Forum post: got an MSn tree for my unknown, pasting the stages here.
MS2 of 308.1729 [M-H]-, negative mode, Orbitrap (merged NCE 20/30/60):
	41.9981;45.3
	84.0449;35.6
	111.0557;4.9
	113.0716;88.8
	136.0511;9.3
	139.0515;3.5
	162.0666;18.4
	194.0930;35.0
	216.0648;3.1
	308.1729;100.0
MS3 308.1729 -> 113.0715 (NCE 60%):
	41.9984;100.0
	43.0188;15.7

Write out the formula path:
C14H22N5O3- -(C9H13N3O2)-> C5H9N2O-
formula: C14H23N5O3
smiles: COCCn1nc(C)c(NC(=O)N2CCNC(=O)C2C)c1C
